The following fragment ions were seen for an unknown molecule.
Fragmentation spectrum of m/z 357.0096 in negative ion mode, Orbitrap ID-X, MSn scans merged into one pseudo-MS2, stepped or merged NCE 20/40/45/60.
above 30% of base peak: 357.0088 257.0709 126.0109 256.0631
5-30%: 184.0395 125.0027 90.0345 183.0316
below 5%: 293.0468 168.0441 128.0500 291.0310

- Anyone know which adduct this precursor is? [M-H]-
- What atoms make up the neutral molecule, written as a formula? C17H11ClN2O3S
- Give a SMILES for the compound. O=C1Nc2cccc3cc(S(=O)(=O)Nc4ccccc4Cl)cc1c23
